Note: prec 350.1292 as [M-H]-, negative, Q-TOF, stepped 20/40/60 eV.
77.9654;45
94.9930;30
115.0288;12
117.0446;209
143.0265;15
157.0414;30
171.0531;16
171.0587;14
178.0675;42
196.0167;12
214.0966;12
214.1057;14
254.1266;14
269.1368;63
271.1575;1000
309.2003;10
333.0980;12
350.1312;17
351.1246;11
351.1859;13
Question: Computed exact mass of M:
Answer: 351.1365
Question: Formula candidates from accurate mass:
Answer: C15H21N5O3S (-0.1 ppm), C16H27Cl2NO3 (-0.9 ppm), C23H17N3O (-2.0 ppm), C12H20ClF2N7O (-6.0 ppm), C11H21N5O8 (-7.2 ppm); 64 CHNOPSFCl formulas within 10 ppm
Question: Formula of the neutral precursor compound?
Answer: C15H21N5O3S
Question: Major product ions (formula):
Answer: 271.1575 C15H19N4O-, 157.0414 C9H5N2O-, 117.0446 C7H5N2-, 94.9930 H3N2O2S-, 77.9654 NO2S-
Question: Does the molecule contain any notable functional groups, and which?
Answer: amide, tertiary amine, nitrile, sulfonamide, benzene ring, piperidine
Question: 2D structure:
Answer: N#Cc1cccc(NC(=O)CCN2CCC(NS(N)(=O)=O)CC2)c1
